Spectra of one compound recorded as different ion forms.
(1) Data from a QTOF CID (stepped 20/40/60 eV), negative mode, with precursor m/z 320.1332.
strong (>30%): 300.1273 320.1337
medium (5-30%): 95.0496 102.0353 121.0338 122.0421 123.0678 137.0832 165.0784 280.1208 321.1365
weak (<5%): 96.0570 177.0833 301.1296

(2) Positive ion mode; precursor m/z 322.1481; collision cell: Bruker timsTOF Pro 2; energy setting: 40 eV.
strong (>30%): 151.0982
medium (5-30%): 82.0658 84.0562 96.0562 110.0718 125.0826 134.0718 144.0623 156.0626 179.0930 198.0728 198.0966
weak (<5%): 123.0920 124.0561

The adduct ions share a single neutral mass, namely 321.1405 from 320.1332 as [M-H]-; 321.1408 from 322.1481 as [M+H]+.
Q: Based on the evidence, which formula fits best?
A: C15H17F2N5O
Q: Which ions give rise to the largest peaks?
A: from the [M+H]+ precursor, 179.0930 C8H11N4O+; 151.0982 C7H11N4+; 125.0826 C5H9N4+; 110.0718 C5H8N3+; 84.0562 C3H6N3+
Q: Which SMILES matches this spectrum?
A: Cc1nnc2n1CC(C(=O)Nc1ccc(C(F)F)cc1)N(C)C2
Q: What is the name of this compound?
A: N-[4-(difluoromethyl)phenyl]-3,7-dimethyl-5H,6H,7H,8H-[1,2,4]triazolo[4,3-a]pyrazine-6-carboxamide
